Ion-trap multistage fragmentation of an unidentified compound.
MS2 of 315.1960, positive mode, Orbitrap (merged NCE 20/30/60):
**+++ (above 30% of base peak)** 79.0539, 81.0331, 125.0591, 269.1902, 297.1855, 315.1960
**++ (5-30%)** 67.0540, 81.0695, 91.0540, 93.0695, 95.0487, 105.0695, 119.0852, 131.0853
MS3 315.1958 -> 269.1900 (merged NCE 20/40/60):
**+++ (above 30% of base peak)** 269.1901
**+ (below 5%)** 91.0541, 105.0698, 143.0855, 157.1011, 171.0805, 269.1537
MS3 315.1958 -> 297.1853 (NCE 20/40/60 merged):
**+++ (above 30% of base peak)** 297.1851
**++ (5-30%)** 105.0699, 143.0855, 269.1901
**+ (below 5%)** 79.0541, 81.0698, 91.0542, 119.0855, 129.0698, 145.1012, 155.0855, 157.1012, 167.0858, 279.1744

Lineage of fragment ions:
C20H27O3+ -(CH2O2)-> C19H25O+
C20H27O3+ -(H2O)-> C20H25O2+
{"adduct": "[M+H-H2O]+", "formula": "C20H28O4", "class": "Prenol lipids / Diterpenoids", "np_class": "Terpenoids > Diterpenoids", "smiles": "CC1CC(O)C2(C)C(C(=O)O)=CCCC2C1(C)CCc1ccoc1", "name": "5-[2-(FURAN-3-YL)ETHYL]-8-HYDROXY-5,6,8A-TRIMETHYL-3,4,4A,6,7,8-HEXAHYDRONAPHTHALENE-1-CARBOXYLIC ACID", "reported_from": "Duranta erecta, Dodonaea viscosa"}
